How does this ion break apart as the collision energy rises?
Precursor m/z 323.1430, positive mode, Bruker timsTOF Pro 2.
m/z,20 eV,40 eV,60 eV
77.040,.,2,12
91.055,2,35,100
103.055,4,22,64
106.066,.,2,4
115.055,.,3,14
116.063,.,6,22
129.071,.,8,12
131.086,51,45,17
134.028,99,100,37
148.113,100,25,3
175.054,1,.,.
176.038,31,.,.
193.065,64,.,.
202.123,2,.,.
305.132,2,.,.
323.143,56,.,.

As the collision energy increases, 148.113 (C10H14N+) gives way to 91.055 (C7H7+) as the dominant ion.
Precursor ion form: [M+H]+
What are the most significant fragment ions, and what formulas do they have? 176.038 C6H10NO3S+; 148.113 C10H14N+; 134.028 C4H8NO2S+; 131.086 C10H11+; 129.071 C10H9+; 116.063 C9H8+; 115.055 C9H7+; 103.055 C8H7+
Which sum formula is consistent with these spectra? C16H22N2O3S
Which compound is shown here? 3-(1,1-dioxo-1lambda6,2-thiazolidin-2-yl)-N-[(1-phenylcyclopropyl)methyl]propanamide
Connectivity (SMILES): O=C(CCN1CCCS1(=O)=O)NCC1(c2ccccc2)CC1
